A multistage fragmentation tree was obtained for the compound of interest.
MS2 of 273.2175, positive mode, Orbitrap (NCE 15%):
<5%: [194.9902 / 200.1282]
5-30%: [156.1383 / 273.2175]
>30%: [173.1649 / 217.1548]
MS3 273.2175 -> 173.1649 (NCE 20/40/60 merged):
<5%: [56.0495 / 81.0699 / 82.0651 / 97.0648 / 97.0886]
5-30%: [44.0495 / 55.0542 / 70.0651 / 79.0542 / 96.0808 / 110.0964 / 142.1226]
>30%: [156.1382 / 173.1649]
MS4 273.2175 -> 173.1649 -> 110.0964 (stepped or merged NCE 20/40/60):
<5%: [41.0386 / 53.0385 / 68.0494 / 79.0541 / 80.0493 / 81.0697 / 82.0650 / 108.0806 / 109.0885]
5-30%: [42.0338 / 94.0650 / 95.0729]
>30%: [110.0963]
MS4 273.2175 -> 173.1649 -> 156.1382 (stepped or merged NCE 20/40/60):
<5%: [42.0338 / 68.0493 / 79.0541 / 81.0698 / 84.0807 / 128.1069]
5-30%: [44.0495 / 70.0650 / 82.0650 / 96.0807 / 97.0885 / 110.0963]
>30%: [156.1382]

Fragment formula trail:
C14H29N2O3+ -(C5H8O2)-> C9H21N2O+ -(C2H9NO)-> C7H12N+
C14H29N2O3+ -(C5H8O2)-> C9H21N2O+ -(H3N)-> C9H18NO+
PRECURSOR_TYPE: [M+H]+
Top-ranked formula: C14H28N2O3
SMILES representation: C1CCOCC1CC(CN)N(C)C(=O)OC(C)(C)C
